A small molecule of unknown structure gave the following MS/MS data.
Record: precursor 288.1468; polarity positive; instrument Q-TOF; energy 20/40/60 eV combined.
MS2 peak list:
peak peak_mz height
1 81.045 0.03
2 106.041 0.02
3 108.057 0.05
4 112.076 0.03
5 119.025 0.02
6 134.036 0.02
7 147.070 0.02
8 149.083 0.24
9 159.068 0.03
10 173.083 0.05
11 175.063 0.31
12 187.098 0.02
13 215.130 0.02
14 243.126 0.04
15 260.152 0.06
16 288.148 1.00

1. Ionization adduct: [M+H]+
2. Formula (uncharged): C14H17N5O2
3. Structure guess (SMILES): Cc1nc2ccc(NC(=O)C3CCCCC(=O)N3)cn2n1
